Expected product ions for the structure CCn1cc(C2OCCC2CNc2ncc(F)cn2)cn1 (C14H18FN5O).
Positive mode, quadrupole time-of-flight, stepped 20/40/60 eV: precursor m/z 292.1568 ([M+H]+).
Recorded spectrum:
	81.046, 0.03
	94.066, 0.05
	97.021, 0.05 C4H2FN2+
	99.036, 0.05 C4H4FN2+
	107.061, 0.02
	109.078, 0.04
	121.077, 0.07
	126.047, 0.43 C5H5FN3+
	136.100, 0.02
	137.108, 0.05
	149.108, 0.07
	167.119, 1.00 C9H15N2O+
	179.119, 0.14 C10H15N2O+
Collision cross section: 165.3
